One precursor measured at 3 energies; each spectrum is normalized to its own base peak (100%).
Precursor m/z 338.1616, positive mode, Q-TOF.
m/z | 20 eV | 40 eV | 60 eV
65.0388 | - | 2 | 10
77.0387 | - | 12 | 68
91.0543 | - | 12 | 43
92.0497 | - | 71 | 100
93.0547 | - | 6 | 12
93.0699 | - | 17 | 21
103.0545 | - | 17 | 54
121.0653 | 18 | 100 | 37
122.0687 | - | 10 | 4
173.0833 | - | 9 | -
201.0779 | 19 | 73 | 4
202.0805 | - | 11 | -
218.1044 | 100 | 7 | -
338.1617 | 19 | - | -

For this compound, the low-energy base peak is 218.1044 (C10H12N5O+) and the high-energy base peak is 92.0497 (C6H6N+).
ADDUCT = [M+H]+
FRAGMENTS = 218.1044 C10H12N5O+, 201.0779 C10H9N4O+, 121.0653 C8H9O+, 103.0545 C8H7+, 93.0699 C7H9+, 92.0497 C6H6N+, 91.0543 C7H7+, 77.0387 C6H5+
FORMULA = C18H19N5O2
SMILES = CC(NC(=O)Nc1cnn(Cc2ccccn2)c1)c1cccc(O)c1
